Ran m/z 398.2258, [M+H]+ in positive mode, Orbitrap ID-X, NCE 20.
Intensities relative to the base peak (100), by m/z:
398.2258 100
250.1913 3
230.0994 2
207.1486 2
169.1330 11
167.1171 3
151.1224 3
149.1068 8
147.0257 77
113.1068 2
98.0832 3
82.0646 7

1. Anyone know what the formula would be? C23H31N3OS
2. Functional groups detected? tertiary amine, benzene ring, piperidine, piperazine, thiophene, alkyne
3. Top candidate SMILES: CN1CCN(CC#CCOC2CCN(Cc3csc4ccccc34)CC2)CC1
